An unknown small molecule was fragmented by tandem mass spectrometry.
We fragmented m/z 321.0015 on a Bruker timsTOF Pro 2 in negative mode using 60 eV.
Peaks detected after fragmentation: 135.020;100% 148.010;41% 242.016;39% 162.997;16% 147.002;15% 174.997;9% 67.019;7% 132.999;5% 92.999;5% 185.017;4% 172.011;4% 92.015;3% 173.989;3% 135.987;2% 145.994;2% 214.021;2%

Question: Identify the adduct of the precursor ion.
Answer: [M-H]-
Question: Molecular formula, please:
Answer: C13H10N2O4S2
Question: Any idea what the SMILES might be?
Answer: CS(=O)(=O)c1ccc2nc(NC(=O)c3ccco3)sc2c1
Question: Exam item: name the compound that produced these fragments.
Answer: N-(6-methanesulfonyl-1,3-benzothiazol-2-yl)furan-2-carboxamide
